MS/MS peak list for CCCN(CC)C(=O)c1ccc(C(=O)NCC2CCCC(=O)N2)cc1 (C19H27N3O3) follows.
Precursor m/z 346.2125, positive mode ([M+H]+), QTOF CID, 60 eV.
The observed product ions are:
218.1182  23 [C13H16NO2+]
190.1224  9 [C12H16NO+]
175.0975  12
174.0926  11 [C11H12NO+]
162.1285  15 [C11H16N+]
161.0843  28 [C10H11NO+]
147.0682  16 [C9H9NO+]
133.0895  46 [C9H11N+]
120.0815  13 [C8H10N+]
105.0708  21
105.0340  100 [C7H5O+]
104.0261  60
103.0546  8
103.0184  28 [C7H3O+]
91.0545  22 [C7H7+]
77.0389  40 [C6H5+]
